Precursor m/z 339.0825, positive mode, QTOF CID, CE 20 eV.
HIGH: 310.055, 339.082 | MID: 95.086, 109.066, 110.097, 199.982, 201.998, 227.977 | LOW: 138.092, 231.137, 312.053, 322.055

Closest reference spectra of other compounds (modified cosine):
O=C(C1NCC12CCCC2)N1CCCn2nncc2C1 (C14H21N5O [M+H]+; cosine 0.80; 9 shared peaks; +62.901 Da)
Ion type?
[M+H]+
Give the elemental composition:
C14H19BrN4O
Total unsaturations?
7
Proposed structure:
O=C(C1NCC12CCCC2)N1CCn2ncc(Br)c2C1
